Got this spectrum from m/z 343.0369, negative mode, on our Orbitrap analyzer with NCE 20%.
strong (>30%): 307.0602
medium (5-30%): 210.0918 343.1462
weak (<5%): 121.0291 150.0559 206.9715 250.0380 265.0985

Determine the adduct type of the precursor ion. [M+Cl]-. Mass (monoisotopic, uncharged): 308.0676. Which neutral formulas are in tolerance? C9H18ClFO8 (+0.2 ppm), C13H13ClN4O3 (-0.4 ppm), C9H11F3N6OS (+2.5 ppm); 38 CHNOPSFCl formulas within 5 ppm. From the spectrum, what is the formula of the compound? C13H13ClN4O3. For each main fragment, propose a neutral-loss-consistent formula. 307.0602 C13H12ClN4O3-.
